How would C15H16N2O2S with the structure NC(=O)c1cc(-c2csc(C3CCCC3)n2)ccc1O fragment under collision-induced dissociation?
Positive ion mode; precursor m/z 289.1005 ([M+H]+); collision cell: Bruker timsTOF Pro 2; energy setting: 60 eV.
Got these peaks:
121.011:100 148.022:23 77.039:20 175.046:13 203.041:9 149.006:9 216.084:9 188.054:7 186.038:4 104.050:4 174.037:4 182.097:3 228.085:3 89.039:3 187.045:3 244.079:3 216.048:3 173.030:2 79.054:2 154.066:2
CCS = 170.1
